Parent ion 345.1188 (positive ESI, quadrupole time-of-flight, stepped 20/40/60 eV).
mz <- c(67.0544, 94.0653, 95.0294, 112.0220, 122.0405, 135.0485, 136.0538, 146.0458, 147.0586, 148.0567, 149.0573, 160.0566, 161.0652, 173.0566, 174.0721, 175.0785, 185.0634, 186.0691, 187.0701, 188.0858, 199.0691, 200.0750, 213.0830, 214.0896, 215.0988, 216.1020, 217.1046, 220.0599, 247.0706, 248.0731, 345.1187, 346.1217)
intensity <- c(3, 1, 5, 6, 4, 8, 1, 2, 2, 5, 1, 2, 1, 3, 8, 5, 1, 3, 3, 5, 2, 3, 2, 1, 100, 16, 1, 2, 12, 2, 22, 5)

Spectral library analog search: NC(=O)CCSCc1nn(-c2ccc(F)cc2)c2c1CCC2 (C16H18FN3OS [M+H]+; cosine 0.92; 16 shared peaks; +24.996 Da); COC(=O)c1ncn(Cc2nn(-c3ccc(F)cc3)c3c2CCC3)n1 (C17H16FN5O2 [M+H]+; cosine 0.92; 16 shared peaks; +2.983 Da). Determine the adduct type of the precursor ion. [M+H]+. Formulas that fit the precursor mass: C8H17F5N4O5 (-1.1 ppm), C17H17FN4OS (+2.4 ppm), C9H21FN6O3S2 (+4.3 ppm), C18H26Cl2S (-5.0 ppm); 79 CHNOPSFCl formulas within 10 ppm. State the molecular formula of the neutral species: C17H17FN4OS. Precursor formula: C17H18FN4OS+. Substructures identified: thioether; benzene ring; pyrazole; aryl fluoride. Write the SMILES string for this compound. Cc1nnc(CSCc2nn(-c3ccc(F)cc3)c3c2CCC3)o1.
